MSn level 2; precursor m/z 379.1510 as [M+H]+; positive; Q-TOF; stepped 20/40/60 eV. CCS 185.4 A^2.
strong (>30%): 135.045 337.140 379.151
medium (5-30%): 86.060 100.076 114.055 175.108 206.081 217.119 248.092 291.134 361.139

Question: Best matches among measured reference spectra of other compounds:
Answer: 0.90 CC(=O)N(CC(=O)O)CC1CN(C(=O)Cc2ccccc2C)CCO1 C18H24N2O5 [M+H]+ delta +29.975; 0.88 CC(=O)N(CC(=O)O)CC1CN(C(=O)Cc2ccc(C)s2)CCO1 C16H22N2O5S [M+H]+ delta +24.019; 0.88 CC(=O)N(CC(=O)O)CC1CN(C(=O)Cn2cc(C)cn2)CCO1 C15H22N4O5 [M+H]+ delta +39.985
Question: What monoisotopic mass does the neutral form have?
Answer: 378.1427
Question: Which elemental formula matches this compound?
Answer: C18H22N2O7
Question: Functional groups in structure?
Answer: carboxylic acid; amide; benzene ring; morpholine
Question: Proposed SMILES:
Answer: CC(=O)N(CC(=O)O)CC1CN(C(=O)Cc2ccc3c(c2)OCO3)CCO1
Question: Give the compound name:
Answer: 2-[N-({4-[2-(1,3-dioxaindan-5-yl)acetyl]morpholin-2-yl}methyl)acetamido]acetic acid
